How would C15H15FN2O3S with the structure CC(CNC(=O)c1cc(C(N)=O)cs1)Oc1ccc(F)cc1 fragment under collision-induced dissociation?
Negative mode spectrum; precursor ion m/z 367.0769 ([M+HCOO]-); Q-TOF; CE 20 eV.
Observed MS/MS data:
111.0251 [100%] = C6H4FO-; 321.0712 [67%] = C15H14FN2O3S-; 209.0385 [5%] = C9H9N2O2S-
Ion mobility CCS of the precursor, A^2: 183.1
